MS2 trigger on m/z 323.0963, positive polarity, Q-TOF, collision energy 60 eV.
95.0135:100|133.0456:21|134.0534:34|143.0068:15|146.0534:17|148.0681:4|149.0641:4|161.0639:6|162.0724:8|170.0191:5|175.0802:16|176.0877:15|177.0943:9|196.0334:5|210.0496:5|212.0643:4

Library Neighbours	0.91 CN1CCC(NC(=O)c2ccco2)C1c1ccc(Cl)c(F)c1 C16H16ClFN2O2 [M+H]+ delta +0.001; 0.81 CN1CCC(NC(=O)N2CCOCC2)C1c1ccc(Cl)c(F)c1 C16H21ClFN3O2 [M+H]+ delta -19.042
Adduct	[M+H]+
Formula	C16H16ClFN2O2
Groups	amide, tertiary amine, benzene ring, pyrrolidine, furan, aryl fluoride, aryl chloride
Smiles	CN1CCC(NC(=O)c2ccoc2)C1c1ccc(Cl)c(F)c1
Name	N-[2-(4-chloro-3-fluorophenyl)-1-methylpyrrolidin-3-yl]furan-3-carboxamide
